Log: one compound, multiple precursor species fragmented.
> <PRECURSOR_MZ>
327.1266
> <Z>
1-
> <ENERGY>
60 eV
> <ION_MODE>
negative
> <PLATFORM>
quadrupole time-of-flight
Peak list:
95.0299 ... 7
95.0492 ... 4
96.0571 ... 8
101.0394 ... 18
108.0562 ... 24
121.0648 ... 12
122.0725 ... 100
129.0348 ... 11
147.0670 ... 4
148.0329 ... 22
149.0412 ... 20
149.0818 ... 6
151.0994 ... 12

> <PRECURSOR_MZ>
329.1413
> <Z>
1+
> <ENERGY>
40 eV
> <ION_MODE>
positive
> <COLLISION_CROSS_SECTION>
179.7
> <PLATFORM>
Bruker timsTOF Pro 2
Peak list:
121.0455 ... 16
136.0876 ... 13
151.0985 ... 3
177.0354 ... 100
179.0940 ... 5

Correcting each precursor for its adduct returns 328.1339 from 327.1266 as [M-H]-, 328.1340 from 329.1413 as [M+H]+.
Which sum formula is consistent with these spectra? C17H17FN4O2
Annotate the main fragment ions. from the [M-H]- precursor, 151.0994 C7H11N4-, 149.0412 C9H6FO-, 122.0725 C6H8N3-, 108.0562 C5H6N3-, 101.0394 C8H5-
Give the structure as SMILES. O=C(c1cc2c(C)ccc(F)c2o1)N1CCC(c2n[nH]c(C)n2)C1
